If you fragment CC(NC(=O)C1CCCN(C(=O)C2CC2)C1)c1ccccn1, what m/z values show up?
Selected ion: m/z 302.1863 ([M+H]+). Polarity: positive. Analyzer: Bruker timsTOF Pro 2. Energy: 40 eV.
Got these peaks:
- High (30-100%): 84.0810; 106.0656; 112.0761
- Mid (5-30%): 152.1072; 123.0920; 69.0339; 234.1599; 180.1018; 110.0604
- Low (0-5%): 137.0717; 78.0339; 135.0916; 179.1181; 216.1503; 94.0657
